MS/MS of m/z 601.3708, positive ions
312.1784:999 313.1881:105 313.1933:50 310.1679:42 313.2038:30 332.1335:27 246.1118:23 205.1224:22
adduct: [2M+Na]+
neutral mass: 289.1903
formula: C15H23N5O
rdbe: 7
instrument: Bruker timsTOF Pro 2
collision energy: 40 eV
ccs: 240.4
